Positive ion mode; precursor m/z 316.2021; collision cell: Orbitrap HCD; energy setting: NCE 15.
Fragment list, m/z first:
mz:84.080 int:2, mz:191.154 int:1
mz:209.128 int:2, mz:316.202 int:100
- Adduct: [M+H]+
- Candidate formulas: C18H25N3O2 (+0.5 ppm), C8H23F2N9O2 (+1.7 ppm), C13H28F3N3S (-2.5 ppm), C16H30NO3P (-4.8 ppm); 11 CHNOPSFCl formulas within 5 ppm
- Suggest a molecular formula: C18H25N3O2
- SMILES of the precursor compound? CN(c1ccccc1)C1CCN(C(=O)C2CCNC(=O)C2)CC1
